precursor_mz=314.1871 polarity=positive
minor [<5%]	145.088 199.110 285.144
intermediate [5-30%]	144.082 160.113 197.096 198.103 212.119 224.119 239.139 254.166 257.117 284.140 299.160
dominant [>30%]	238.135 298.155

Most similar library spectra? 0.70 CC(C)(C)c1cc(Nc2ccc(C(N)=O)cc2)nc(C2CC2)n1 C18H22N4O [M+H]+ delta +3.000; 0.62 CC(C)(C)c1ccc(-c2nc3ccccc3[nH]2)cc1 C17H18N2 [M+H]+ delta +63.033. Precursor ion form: [M+H]+. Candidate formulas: C18H23N3O2 (+2.5 ppm), C13H29FNO4P (-6.4 ppm), C15H24F5N (-9.8 ppm); 25 CHNOPSFCl formulas within 10 ppm. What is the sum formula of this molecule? C18H23N3O2. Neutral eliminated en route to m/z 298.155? CH4. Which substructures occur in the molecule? ester; methoxy; benzene ring. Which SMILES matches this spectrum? COC(=O)C1CCn2c(nnc2-c2ccc(C(C)(C)C)cc2)C1. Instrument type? Bruker timsTOF Pro 2. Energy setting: 60 eV. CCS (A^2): 182.7.
